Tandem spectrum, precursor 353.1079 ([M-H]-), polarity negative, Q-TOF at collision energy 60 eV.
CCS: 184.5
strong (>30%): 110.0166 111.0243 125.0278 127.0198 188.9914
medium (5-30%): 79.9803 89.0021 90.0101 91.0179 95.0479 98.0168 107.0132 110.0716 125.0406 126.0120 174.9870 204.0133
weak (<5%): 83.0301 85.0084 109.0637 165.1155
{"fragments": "204.0133 C7H7FNO3S-, 125.0406 C7H6FO-, 110.0716 C5H8N3-, 89.0021 C6HO-, 79.9803 H2NO2S-", "formula": "C15H19FN4O3S", "rdbe": "8", "smiles": "CCc1nc2n(n1)CC(NS(=O)(=O)c1ccc(F)c(OC)c1)CC2", "name": "N-{2-ethyl-5H,6H,7H,8H-[1,2,4]triazolo[1,5-a]pyridin-6-yl}-4-fluoro-3-methoxybenzene-1-sulfonamide"}
